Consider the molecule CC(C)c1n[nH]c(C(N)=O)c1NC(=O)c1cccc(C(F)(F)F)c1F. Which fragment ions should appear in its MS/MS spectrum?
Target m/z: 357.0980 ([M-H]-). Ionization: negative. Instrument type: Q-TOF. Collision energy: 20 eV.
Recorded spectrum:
strong (>30%): 193.0729 [C8H9N4O2-] 337.0915 [C15H12F3N4O2-] 357.0974 [C15H13F4N4O2-]
medium (5-30%): 150.0671 [C7H8N3O-] 294.0856 [C14H11F3N3O-] 314.0917 [C14H12F4N3O-]
weak (<5%): 149.0827 [C7H9N4-] 163.0174 [C7H3F4-] 339.0852 [C15H11F4N4O-]
CCS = 188.4
